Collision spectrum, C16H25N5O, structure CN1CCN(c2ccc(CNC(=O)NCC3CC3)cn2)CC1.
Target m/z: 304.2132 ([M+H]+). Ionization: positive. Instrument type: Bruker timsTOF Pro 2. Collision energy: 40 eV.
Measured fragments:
133.075,0.07(C8H9N2+) 134.084,0.05(C8H10N2+)
135.092,0.34(C8H11N2+) 150.103,0.05(C8H12N3+)
176.082,1.00(C9H10N3O+) 178.133,0.13(C10H16N3+)
190.134,0.06(C11H16N3+) 202.097,0.08(C11H12N3O+)
CCS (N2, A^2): 184.3
